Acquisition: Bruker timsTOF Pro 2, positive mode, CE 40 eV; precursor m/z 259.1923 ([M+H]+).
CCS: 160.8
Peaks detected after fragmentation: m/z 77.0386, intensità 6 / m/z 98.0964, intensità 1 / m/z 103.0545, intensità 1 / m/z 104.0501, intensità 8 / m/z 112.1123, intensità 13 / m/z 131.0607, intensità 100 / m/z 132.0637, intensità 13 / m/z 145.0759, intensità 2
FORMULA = C15H22N4
PRECURSOR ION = C15H23N4+
SMILES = NC1CCCCCN(Cc2n[nH]c3ccccc23)C1
